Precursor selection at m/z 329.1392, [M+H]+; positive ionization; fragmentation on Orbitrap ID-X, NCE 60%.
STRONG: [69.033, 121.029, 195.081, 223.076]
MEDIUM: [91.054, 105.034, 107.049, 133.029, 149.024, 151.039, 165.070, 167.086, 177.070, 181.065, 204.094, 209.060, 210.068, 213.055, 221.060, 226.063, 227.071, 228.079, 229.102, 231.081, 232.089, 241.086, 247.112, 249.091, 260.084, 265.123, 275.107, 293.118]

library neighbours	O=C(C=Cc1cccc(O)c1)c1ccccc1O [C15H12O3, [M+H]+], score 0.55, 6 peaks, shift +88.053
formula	C19H20O5
precursor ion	C19H21O5+
fragments	223.076 C15H11O2+; 195.081 C14H11O+; 149.024 C8H5O3+; 121.029 C7H5O2+; 69.033 C4H5O+
